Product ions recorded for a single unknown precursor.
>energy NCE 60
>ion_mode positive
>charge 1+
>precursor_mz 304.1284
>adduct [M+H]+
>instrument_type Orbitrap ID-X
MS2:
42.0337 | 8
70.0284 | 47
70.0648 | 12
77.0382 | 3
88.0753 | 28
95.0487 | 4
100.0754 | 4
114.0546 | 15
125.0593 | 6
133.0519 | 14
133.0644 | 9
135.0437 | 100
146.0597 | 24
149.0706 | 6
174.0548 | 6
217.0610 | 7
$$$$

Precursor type [M+H]+; M(neutral) = 304.1284 - 1.0073 = 303.1211 Da.
Even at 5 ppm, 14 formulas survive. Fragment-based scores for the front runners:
C10H18ClN7O2 +0.2 ppm, 90%
C9H18N7O3P +0.8 ppm, 100%
C15H17N3O4 -2.6 ppm, 100%
C14H20F2NO2P +3.8 ppm, 94%
Candidate C15H17N3O4 preferred (-2.6 ppm, RDBE 9); candidates such as C9H18N7O3P achieve the same coverage only with more heteroatom kinds.
Peak-by-peak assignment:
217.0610 C11H9N2O3+, loss of morpholine (C4H9NO)
174.0548 C10H8NO2+, loss of C5H10N2O2
149.0706 C8H9N2O+, loss of C7H9NO3
114.0546 C5H8NO2+, loss of C10H10N2O2
95.0487 C6H7O+, loss of C9H11N3O3
88.0753 C4H10NO+, loss of C11H8N2O3
70.0648 C4H8N+, loss of C11H10N2O4
70.0284 C3H4NO+, loss of C12H14N2O3
42.0337 C2H4N+, loss of C13H14N2O4
Structural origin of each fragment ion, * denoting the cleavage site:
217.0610 *C(=O)Cc1nnc(-c2ccc(OC)cc2)o1
114.0546 *C(=O)N1CCOCC1
95.0487 *Oc1ccc(*)cc1
88.0753 *N1CCOCC1
Final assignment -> 2-[5-(4-METHOXYPHENYL)-1,3,4-OXADIAZOL-2-YL]-1-(MORPHOLIN-4-YL)ETHAN-1-ONE, C15H17N3O4, COc1ccc(-c2nnc(CC(=O)N3CCOCC3)o2)cc1
